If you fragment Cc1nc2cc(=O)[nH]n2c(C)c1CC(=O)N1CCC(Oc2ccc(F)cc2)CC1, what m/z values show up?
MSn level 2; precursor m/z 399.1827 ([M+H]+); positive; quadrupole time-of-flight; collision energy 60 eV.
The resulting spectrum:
Large:
149.0952 [C10H13O+],176.0822 [C9H10N3O+]
Medium:
94.0661,121.0763,122.0843,148.0867 [C8H10N3+],163.0746,203.0935,204.0776,273.1351 [C14H17N4O2+]
Small:
160.0634 [C9H8N2O+],161.0706 [C9H9N2O+]
Collision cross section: 204.6
